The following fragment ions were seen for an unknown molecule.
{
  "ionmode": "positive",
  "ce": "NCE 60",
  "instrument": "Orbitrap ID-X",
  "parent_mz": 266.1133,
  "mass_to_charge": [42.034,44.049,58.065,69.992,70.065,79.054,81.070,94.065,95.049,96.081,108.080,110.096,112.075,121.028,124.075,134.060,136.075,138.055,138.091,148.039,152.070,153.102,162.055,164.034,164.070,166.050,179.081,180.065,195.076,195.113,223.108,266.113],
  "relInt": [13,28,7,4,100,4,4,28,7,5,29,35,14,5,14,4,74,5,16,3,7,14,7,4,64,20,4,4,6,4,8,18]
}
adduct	[M+H]+
neutral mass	265.1063
precursor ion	C12H16N3O4+
fragments	166.050 C8H8NO3+, 164.070 C9H10NO2+, 136.075 C8H10NO+, 110.096 C7H12N+, 108.080 C7H10N+, 94.065 C6H8N+, 70.065 C4H8N+, 44.049 C2H6N+
formula	C12H15N3O4
rdbe	7
groups	imide, tertiary amine, piperidine
smiles	CN1CCC2(CC1)C1C(=O)NC(=O)C2C(=O)NC1=O
